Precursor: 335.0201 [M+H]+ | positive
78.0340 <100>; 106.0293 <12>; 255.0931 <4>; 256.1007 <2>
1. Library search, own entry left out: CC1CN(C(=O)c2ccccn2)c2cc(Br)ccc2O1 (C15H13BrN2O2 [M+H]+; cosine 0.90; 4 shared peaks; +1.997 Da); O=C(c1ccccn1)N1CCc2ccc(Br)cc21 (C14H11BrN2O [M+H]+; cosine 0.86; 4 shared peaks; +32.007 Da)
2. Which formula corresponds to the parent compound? C15H12BrFN2O
3. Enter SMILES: c1c(Br)cc(F)c2c1N(C(=O)c1ccccn1)CCC2
4. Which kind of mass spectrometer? Bruker timsTOF Pro 2
5. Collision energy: 40 eV
6. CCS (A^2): 164.3
